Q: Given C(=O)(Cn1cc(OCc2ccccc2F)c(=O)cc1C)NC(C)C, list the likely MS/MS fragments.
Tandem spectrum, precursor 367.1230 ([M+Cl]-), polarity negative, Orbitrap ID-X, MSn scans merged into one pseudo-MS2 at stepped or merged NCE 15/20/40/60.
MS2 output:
strong (>30%): 367.1224
medium (5-30%): 122.0248 [C6H4NO2-] 123.0327 137.0482 246.0936 [C14H13FNO2-] 331.1453 [C18H20FN2O3-]
